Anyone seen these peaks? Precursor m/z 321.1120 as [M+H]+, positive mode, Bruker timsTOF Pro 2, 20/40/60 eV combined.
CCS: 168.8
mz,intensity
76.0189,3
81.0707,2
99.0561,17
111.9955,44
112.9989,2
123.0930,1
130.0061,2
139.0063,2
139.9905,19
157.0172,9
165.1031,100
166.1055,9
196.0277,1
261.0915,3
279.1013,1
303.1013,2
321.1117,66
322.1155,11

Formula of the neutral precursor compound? C15H17ClN4O2
Contained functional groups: amide, pyridine, aryl chloride
Give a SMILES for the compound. Cc1nnc(CC2CCC(NC(=O)c3ncccc3Cl)C2)o1
